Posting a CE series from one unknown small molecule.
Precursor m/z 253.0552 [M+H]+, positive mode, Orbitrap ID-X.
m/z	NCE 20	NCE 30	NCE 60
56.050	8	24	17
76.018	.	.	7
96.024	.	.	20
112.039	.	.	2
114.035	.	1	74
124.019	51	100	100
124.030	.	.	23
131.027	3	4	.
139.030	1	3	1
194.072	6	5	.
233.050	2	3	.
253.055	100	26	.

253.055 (C10H10FN4OS+) is most intense at low collision energy but is overtaken by 124.019 (C6H3FNO+) at high collision energy.
Assign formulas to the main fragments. 124.019 C6H3FNO+; 96.024 C5H3FN+. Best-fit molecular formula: C10H9FN4OS. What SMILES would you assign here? CCc1nnc(NC(=O)c2ccc(F)nc2)s1.
